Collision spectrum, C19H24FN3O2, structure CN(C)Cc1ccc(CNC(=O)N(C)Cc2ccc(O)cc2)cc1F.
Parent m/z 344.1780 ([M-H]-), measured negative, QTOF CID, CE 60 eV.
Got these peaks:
strong (>30%): 132.083 152.088
medium (5-30%): 108.037 161.052
weak (<5%): 107.047 130.066
CCS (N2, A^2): 182.2
